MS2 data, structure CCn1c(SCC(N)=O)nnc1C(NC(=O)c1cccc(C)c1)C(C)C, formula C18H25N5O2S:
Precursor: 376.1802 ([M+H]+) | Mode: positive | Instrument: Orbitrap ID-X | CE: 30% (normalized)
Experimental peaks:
Strong, 30-100%: 241.1116, 119.0490, 359.1532, 187.0647 | Medium, 5-30%: 224.0852, 170.0382, 376.1800, 190.1226
